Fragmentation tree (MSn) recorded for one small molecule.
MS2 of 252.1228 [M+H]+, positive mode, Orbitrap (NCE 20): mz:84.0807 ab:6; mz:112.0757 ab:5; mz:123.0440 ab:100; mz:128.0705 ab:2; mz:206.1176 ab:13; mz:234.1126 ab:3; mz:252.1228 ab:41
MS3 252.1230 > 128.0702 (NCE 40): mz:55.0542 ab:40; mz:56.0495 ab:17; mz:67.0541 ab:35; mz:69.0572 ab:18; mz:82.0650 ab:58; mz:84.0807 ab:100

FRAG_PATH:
C13H18NO4+ -(C7H8O2)-> C6H10NO2+
Formula: C13H17NO4
Smiles: Cc1cc(C)c(C(=O)N2CCC(C)(C(=O)O)C2)o1
